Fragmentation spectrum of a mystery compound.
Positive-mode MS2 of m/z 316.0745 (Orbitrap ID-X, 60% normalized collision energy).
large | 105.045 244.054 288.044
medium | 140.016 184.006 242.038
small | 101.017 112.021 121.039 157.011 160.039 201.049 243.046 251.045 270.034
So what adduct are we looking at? [M+H]+
Which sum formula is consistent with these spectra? C15H13N3O3S
Assigned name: ethyl 5-methyl-4-oxo-2-(4-pyridinyl)-3,4-dihydrothieno[2,3-d]pyrimidine-6-carboxylate
Canonical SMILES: CCOC(=O)c1sc2nc(-c3ccncc3)[nH]c(=O)c2c1C
